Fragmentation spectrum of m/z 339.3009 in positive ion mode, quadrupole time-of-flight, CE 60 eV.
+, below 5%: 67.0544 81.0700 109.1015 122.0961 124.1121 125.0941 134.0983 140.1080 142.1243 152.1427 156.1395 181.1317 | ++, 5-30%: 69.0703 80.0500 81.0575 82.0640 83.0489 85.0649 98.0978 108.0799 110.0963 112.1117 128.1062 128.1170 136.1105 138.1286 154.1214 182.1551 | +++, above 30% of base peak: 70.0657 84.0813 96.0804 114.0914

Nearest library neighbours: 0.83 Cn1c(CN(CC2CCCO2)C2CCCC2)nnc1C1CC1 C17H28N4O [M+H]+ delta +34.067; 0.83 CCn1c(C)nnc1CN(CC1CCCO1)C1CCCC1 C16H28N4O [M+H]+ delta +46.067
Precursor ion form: [M+H]+
Exact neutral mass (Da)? 338.2933
From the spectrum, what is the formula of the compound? C20H38N2O2
Diagnostic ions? 84.0813 = tetrahydropyridinium (piperidine type)
Q: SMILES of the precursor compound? CC1CN(CC2CCCO2)CCC1NCC1CCOC1C(C)(C)C
